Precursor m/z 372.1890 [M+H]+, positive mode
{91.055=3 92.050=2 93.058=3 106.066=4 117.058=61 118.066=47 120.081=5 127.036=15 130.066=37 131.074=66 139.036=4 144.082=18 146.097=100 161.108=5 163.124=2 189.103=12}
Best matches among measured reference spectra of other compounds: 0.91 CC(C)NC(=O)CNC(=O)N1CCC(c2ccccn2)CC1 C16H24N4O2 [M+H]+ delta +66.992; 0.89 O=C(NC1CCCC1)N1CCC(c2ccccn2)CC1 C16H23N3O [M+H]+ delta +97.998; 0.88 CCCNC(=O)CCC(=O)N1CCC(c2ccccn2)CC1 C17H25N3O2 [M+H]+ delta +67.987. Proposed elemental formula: C21H23F2N3O. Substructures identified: urea; benzene ring; pyridine; piperidine; aryl fluoride. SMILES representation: O=C(NCC1(c2ccc(F)cc2F)CC1)N1CCC(c2ccccn2)CC1. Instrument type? Bruker timsTOF Pro 2. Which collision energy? 60 eV. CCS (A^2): 177.4.
